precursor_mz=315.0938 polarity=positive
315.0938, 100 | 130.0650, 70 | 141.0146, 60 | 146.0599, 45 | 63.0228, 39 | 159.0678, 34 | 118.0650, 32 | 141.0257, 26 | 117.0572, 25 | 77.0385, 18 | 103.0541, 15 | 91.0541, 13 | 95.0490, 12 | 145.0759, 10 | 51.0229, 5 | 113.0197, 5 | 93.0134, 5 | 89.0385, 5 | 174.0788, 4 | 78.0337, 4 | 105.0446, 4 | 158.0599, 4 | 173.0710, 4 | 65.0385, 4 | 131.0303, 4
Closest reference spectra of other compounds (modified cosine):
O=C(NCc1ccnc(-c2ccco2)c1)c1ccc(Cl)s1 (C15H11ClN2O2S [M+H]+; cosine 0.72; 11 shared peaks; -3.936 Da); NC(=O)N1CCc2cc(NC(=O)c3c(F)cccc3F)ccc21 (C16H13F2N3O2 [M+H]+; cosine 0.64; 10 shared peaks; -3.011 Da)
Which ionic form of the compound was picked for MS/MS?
[M+H]+
neutral_monoisotopic_mass:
314.0867
Formulas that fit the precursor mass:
C17H12F2N2O2 (-0.5 ppm), C11H20ClFN2O3S (-0.6 ppm), C22H15Cl (+0.9 ppm), C11H17ClF6O (-2.2 ppm), C12H12F6N2O (+3.6 ppm); 35 CHNOPSFCl formulas within 5 ppm
Formula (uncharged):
C17H12F2N2O2
Which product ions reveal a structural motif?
77.0385 = phenyl
RDBE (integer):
12
Structure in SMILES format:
c1(CNC(=O)c2c(F)cccc2F)ccnc(-c2ccco2)c1
Instrument:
Orbitrap ID-X, MSn scans merged into one pseudo-MS2
CE:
merged NCE 20/40/60
